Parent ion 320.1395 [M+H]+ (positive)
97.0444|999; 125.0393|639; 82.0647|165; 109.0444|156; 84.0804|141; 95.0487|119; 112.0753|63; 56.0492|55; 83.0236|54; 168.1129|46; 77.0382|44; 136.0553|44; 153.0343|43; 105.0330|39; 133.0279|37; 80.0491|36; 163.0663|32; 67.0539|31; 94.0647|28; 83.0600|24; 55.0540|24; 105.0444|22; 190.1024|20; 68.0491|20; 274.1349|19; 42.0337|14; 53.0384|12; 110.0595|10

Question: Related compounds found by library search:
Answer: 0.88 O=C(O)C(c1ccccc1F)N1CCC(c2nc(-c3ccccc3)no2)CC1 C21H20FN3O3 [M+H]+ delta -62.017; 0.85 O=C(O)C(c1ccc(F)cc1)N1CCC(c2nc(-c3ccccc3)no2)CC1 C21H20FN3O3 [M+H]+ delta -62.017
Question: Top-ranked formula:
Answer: C16H18FN3O3
Question: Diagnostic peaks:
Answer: 109.0444 = fluorobenzyl; 84.0804 = tetrahydropyridinium (piperidine type); 77.0382 = phenyl
Question: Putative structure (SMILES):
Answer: Cc1noc(C2CCN(C(C(=O)O)c3ccccc3F)CC2)n1
Question: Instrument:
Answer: Orbitrap ID-X
Question: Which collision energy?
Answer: 60% (normalized)
